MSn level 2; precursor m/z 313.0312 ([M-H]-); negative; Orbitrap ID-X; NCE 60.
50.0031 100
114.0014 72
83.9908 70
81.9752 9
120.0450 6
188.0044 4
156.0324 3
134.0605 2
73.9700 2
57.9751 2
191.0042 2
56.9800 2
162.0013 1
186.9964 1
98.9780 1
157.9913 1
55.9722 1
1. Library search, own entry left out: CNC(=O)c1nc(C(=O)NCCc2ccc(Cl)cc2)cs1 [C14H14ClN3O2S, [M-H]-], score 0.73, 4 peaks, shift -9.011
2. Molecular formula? C12H14N2O4S2
3. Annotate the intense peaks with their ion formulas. 120.0450 C7H6NO-, 114.0014 C4H4NOS-, 83.9908 C3H2NS-, 81.9752 C3NS-
4. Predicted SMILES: CCN(c1cccc(O)c1)S(=O)(=O)c1csnc1OC
